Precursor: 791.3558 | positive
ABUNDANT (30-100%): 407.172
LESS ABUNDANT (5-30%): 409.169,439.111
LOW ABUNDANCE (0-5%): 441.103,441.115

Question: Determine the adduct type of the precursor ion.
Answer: [2M+Na]+
Question: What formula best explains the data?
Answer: C17H28N4O4S
Question: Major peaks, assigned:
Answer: 407.172 C17H28N4NaO4S+
Question: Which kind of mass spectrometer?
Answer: Bruker timsTOF Pro 2
Question: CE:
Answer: 40 eV
Question: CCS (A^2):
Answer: 268.2
